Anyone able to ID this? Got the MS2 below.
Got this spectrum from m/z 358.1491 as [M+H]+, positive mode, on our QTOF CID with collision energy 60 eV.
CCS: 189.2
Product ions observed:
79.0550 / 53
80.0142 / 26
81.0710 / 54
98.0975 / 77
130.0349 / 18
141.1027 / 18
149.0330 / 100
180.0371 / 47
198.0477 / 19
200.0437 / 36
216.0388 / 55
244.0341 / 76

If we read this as [M+H]+, the neutral should be 358.1491 - 1.0073 = 357.1418 Da.
Taking C15H18F3N5O2 from the 67 candidates at 10 ppm (+1.6 ppm error, RDBE 8).
Assign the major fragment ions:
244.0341 C9H5F3N3O2+, loss of C6H14N2
216.0388 C8H5F3N3O+, loss of C7H14N2O
200.0437 C8H5F3N3+, loss of C7H14N2O2
198.0477 C8H6F2N3O+, loss of C7H13FN2O
180.0371 C8H4F2N3+, loss of C7H15FN2O2
149.0330 C5H4F3N2+, loss of C10H15N3O2
141.1027 C7H13N2O+, loss of C8H6F3N3O
98.0975 C6H12N+, loss of C9H7F3N4O2
81.0710 C6H9+, loss of C9H10F3N5O2
Product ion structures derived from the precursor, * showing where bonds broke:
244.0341 *C(=O)c1cc(Cn2ccc(C(F)(F)F)n2)on1
216.0388 *c1cc(Cn2ccc(C(F)(F)F)n2)on1
149.0330 *Cn1ccc(C(F)(F)F)n1
141.1027 *C(=O)N1CCCCC1CN
Output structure NCC1CCCCN1C(=O)c1cc(Cn2ccc(C(F)(F)F)n2)on1, formula C15H18F3N5O2.
Why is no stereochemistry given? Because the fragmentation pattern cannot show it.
